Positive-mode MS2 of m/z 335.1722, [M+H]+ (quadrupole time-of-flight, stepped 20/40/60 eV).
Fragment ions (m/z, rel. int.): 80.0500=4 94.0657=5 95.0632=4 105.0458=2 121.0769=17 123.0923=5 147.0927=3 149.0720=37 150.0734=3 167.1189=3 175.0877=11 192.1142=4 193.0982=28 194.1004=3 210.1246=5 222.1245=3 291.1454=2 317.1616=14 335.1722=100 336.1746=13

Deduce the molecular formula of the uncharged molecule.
C16H22N4O4
Propose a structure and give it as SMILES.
o1cc(CNC(=O)c2c3c(nn2C)C(C)OC(C)C3)c(COC)n1
